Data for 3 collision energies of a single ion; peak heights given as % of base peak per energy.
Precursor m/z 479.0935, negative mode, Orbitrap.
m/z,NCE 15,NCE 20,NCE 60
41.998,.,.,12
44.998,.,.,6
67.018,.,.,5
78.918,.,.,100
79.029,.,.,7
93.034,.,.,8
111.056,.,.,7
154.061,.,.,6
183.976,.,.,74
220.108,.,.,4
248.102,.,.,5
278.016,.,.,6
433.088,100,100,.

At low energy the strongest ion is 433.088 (C19H22BrN4O3-), but at high energy 78.918 (Br-) outgrows it.
{"adduct": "[M+HCOO]-", "fragments": "433.088 C19H22BrN4O3-; 78.918 Br-; 41.998 CNO-", "formula": "C19H23BrN4O3", "smiles": "COc1nn(C)cc1C(=O)N1CCC(C(=O)Nc2ccc(Br)c(C)c2)CC1", "name": "N-(4-bromo-3-methylphenyl)-1-(3-methoxy-1-methyl-1H-pyrazole-4-carbonyl)piperidine-4-carboxamide"}
